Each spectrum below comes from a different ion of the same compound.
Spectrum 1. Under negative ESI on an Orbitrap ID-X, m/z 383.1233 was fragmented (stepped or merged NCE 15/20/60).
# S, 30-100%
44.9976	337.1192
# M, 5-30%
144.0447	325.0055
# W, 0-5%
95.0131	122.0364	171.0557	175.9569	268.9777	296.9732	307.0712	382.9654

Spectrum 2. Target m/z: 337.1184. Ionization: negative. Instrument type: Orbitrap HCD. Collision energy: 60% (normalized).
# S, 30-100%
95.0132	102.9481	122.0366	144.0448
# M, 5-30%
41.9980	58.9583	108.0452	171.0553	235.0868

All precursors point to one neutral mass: 338.1251 from 383.1233 as [M+HCOO]-, 338.1257 from 337.1184 as [M-H]-.
1. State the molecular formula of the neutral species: C19H18N2O4
2. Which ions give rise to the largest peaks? from the [M+HCOO]- precursor, 337.1192 C19H17N2O4-, 144.0447 C9H6NO-
3. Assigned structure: COc1cc(OC)cc(C(=O)NCc2ccc(-c3ccoc3)nc2)c1
